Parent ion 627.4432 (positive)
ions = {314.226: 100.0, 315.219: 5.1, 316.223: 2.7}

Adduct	[2M+H]+
Neutral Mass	313.2188
Formula	C16H31N3OS
Rdbe	3
Smiles	CC1CCSCCN1C(=O)NC1CCC(CN(C)C)CC1
Instrument	Bruker timsTOF Pro 2
Collision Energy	20 eV
Ccs	260.6
